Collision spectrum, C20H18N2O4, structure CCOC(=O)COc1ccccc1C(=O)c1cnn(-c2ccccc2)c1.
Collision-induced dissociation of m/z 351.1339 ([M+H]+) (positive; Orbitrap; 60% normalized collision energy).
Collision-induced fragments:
strong (>30%): 157.0759 121.0282
medium (5-30%): 151.0389 130.0650 123.0438 95.0488
weak (<5%): 171.0555 128.0493
